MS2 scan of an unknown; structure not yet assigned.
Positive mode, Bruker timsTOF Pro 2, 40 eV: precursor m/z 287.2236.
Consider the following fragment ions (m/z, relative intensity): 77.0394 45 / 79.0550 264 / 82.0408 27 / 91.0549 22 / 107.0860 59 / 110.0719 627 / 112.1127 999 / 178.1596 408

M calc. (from [M+H]+): 287.2236 - 1.0073 = 286.2163 Da
Considering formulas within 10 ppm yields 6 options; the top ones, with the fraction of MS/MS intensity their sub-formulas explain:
C14H27FN4O -2.0 ppm, 97%
C17H26N4 +2.0 ppm, 100%
C14H30N4S -9.8 ppm, 97%
C17H26N4 was retained as the molecular formula: +2.0 ppm, RDBE 7, best fragment agreement.
Observed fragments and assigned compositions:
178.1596 C12H20N+, loss of C5H7N3
112.1127 C7H14N+, loss of C10H13N3
110.0719 C5H8N3+, loss of C12H19N
107.0860 C8H11+, loss of C9H16N4
79.0550 C6H7+, loss of C11H20N4
77.0394 C6H5+, loss of C11H22N4
Substructure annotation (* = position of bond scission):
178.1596 *C(NCC1CC2C=CC1C2)C(C)C
110.0719 *c1nnc2n1CCC2
107.0860 *CC1CC2C=CC1C2
79.0550 *CC1C=CC(*)C1
The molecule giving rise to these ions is CC(C)C(NCC1CC2C=CC1C2)c1nnc2n1CCC2 (C17H26N4).
